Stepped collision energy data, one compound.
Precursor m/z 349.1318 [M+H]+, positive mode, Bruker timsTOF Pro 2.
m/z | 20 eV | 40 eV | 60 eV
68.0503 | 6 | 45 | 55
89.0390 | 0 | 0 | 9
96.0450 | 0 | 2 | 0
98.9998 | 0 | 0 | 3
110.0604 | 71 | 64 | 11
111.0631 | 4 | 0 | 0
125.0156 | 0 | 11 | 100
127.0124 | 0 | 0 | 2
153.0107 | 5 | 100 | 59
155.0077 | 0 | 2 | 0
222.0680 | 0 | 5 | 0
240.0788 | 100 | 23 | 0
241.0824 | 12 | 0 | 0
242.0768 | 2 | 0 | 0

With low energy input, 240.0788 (C12H15ClNO2+) is the prominent product ion; with high energy input, 125.0156 (C7H6Cl+) is.
Write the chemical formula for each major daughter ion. 240.0788 C12H15ClNO2+; 153.0107 C8H6ClO+; 125.0156 C7H6Cl+; 110.0604 C6H8NO+; 68.0503 C4H6N+. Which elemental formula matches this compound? C18H21ClN2O3. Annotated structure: Cc1noc(C)c1COC1CCN(C(=O)c2cccc(Cl)c2C)C1.
